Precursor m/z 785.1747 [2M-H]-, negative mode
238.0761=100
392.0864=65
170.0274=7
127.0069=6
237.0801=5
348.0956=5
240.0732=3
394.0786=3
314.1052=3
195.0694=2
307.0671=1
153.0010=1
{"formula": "C18H20ClN3O3S", "fragments": "237.0801 C12H14ClN2O-, 127.0069 C5H4ClN2-", "rdbe": "10", "groups": "carboxylic acid; amide; pyridine; piperidine; thiophene; aryl chloride", "smiles": "O=C(O)CC(NC(=O)C1CCN(c2ccc(Cl)cn2)CC1)c1cccs1", "instrument": "Bruker timsTOF Pro 2", "collision_energy": "60 eV", "ccs": "269.4"}
